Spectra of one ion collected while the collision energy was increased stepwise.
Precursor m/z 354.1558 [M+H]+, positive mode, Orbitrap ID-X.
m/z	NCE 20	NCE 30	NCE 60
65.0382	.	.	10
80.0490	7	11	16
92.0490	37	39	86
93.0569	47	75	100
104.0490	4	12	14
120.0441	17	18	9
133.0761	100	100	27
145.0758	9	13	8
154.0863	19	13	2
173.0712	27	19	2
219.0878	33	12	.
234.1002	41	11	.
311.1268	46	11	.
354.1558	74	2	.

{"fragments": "219.0878 C10H11N4O2+, 154.0863 C8H12NO2+, 120.0441 C7H6NO+, 104.0490 C7H6N+, 93.0569 C6H7N+, 92.0490 C6H6N+, 80.0490 C5H6N+", "formula": "C18H19N5O3", "smiles": "COc1cc(NC(=O)c2nnn(Cc3ccncc3)c2C)cc(OC)c1"}
